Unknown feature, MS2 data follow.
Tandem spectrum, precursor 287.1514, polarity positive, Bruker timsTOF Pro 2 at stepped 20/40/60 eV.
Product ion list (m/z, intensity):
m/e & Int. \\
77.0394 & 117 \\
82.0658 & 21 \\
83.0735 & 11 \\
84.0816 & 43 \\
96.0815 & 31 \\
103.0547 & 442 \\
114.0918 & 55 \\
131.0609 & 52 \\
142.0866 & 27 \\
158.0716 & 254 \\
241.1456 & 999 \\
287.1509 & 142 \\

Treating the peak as [M+H]+ leaves a neutral of 287.1514 - 1.0073 = 286.1441 Da.
At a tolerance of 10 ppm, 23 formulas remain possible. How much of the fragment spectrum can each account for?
C15H18N4O2 +4.0 ppm, 100%
C10H16F2N8 -8.7 ppm, 84%
C12H19F5N2 -9.5 ppm, 66%
The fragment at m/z 142.0866 argues against C10H16F2N8, since only C15H18N4O2 gives a fit, namely C7H12NO2+.
Assigned: C15H18N4O2; ppm error +4.0; rings + double bonds 9.
Main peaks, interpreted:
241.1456 C14H17N4+, loss of formic acid (or H2O + CO) (CH2O2)
158.0716 C9H8N3+, loss of C6H11NO2
114.0918 C6H12NO+, loss of C9H7N3O
84.0816 C5H10N+, loss of C10H9N3O2
77.0394 C6H5+, loss of C9H14N4O2; phenyl
Annotation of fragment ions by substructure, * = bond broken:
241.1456 *C1(C)CCCN1Cc1ncn(-c2ccccc2)n1
158.0716 *Cc1ncn(-c2ccccc2)n1
114.0918 *C(=O)C1(C)CCCN1*
84.0816 *N1CCCC1(*)C
Conclusion: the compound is CC1(C(=O)O)CCCN1Cc1ncn(-c2ccccc2)n1, formula C15H18N4O2.
